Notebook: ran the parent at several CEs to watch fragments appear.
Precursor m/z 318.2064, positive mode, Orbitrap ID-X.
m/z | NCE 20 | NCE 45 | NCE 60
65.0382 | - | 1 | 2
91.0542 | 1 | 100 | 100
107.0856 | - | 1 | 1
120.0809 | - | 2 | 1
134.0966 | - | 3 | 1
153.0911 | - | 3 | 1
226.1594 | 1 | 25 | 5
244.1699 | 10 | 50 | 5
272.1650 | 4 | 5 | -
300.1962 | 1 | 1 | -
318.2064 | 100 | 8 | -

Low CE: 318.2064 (C19H28NO3+) most intense. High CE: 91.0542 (C7H7+) most intense.
Q: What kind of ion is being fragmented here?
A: [M+H]+
Q: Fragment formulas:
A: 244.1699 C16H22NO+, 226.1594 C16H20N+, 91.0542 C7H7+
Q: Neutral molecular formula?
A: C19H27NO3
Q: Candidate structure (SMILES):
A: CCOC(=O)C12CCC(O)CC1CCN(Cc1ccccc1)C2
